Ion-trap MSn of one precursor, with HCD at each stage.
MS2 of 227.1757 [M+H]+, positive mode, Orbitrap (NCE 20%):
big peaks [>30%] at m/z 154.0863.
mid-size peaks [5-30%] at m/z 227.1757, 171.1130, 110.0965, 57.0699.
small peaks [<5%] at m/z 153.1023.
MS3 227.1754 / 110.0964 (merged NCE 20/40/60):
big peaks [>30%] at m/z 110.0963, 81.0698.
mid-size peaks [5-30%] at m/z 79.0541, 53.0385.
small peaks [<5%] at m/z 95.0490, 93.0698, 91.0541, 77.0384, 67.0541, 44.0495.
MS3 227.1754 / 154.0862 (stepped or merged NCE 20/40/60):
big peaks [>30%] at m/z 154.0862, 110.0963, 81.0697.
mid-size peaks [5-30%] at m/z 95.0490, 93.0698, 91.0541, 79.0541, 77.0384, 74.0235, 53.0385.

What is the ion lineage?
C12H23N2O2+, minus C5H11NO2 gives C7H12N+
C12H23N2O2+, minus C4H11N gives C8H12NO2+
Suggest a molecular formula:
C12H22N2O2
Top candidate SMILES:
CC(C)(C)OC(=O)N1CC2CC(N)CC2C1
